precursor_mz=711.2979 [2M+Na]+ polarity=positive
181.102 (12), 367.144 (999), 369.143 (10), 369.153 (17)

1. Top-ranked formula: C19H21FN2O3
2. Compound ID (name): 5-fluoro-N-[(3-methoxyphenyl)methyl]-N-[(oxolan-2-yl)methyl]pyridine-2-carboxamide
3. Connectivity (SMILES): COc1cccc(CN(CC2CCCO2)C(=O)c2ccc(F)cn2)c1
4. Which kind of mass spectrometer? Bruker timsTOF Pro 2
5. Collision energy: 60 eV
6. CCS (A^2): 266.0
